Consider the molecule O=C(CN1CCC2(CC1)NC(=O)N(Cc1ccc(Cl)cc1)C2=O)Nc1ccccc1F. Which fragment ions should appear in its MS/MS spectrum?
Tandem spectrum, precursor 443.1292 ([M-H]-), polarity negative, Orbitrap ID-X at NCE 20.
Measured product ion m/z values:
[110.0405, 5] / [304.0849, 6] / [423.1222, 9] / [443.1290, 100]
